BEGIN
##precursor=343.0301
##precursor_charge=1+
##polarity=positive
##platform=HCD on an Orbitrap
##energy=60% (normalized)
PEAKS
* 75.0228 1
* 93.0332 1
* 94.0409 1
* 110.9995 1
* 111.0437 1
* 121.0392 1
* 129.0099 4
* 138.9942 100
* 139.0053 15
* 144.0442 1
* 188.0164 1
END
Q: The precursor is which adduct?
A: [M+H]+
Q: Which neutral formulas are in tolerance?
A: C17H11ClN2O2S (-0.4 ppm), C17H8ClF5 (-1.9 ppm), C14H12ClFN2O3S (-3.8 ppm); 66 CHNOPSFCl formulas within 5 ppm
Q: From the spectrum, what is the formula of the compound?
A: C17H11ClN2O2S
Q: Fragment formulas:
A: 138.9942 C7H4ClO+
Q: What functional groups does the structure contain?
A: amide, benzene ring, thiazole, aryl chloride
Q: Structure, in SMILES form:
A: O=C(Nc1nc2c(s1)COc1ccccc1-2)c1ccccc1Cl
